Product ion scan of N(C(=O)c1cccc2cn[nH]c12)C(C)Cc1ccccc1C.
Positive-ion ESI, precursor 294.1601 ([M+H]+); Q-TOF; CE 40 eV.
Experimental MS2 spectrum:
mz,intensity,formula
90.0343,86,
105.0707,185,C8H9+
117.0456,256,C7H5N2+
145.0406,999,C8H5N2O+
CCS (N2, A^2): 167.4
